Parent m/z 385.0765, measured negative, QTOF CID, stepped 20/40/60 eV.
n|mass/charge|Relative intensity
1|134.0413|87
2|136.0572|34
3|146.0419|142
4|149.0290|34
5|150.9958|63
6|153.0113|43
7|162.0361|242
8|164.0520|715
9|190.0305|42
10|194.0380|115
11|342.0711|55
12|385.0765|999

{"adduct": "[M-H]-", "formula": "C20H16ClFN2O3", "precursor_ion": "C20H15ClFN2O3-", "name": "N-[1-(5-chloro-1-benzofuran-2-yl)ethyl]-7-fluoro-2-oxo-1,2,3,4-tetrahydroquinoline-4-carboxamide", "smiles": "c1cc2c(cc1F)NC(=O)CC2C(=O)NC(C)c1cc2cc(Cl)ccc2o1"}
